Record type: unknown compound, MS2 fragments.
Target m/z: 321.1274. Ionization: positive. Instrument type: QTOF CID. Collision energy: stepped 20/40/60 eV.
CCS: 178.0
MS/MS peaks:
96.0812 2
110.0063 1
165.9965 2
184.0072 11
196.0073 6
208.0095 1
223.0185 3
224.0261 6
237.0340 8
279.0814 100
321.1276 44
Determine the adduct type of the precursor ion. [M+H]+. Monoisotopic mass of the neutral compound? 320.1195. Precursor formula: C16H21N2O3S+. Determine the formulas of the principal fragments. 279.0814 C13H15N2O3S+; 237.0340 C10H9N2O3S+; 224.0261 C9H8N2O3S+. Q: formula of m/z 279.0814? C13H15N2O3S+. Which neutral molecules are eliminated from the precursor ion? C3H6 (propene) to 279.0814. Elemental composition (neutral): C16H20N2O3S. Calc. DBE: 8. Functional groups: ester; thiophene; pyrimidine. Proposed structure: Cc1c(C(=O)OC(C)C)sc2nc3n(c(=O)c12)CCCCC3.
